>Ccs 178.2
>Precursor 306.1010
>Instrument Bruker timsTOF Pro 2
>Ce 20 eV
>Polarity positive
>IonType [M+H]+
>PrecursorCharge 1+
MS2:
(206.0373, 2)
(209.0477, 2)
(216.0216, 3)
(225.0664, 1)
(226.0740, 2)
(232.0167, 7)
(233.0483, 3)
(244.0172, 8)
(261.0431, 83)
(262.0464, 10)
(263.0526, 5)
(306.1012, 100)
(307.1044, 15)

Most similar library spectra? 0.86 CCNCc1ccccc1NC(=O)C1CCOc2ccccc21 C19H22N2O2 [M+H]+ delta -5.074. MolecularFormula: C15H16ClN3O2. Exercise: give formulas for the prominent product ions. 261.0431 C13H10ClN2O2+, 244.0172 C13H7ClNO2+, 232.0167 C12H7ClNO2+. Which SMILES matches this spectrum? CN(C)Cc1cc(NC(=O)c2cc[nH]c(=O)c2)ccc1Cl.
